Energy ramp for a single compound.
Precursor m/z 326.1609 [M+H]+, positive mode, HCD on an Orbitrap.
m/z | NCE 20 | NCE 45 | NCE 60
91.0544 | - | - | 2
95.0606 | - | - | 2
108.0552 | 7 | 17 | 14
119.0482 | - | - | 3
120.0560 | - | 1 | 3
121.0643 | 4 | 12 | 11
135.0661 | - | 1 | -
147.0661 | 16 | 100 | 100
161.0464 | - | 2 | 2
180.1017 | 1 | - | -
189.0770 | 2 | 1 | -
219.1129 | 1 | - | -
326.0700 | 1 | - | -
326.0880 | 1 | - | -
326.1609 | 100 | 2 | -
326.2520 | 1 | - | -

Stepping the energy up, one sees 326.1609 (C17H20N5O2+) lose its lead to 147.0661 (C7H7N4+).
Q: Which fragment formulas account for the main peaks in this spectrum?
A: 147.0661 C7H7N4+, 121.0643 C8H9O+
Q: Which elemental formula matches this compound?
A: C17H19N5O2
Q: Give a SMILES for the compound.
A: COc1cccc(CNC(=O)CCNc2cnc3cnccn23)c1
Q: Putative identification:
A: 3-({IMIDAZO[1,2-A]PYRAZIN-3-YL}AMINO)-N-[(3-METHOXYPHENYL)METHYL]PROPANAMIDE
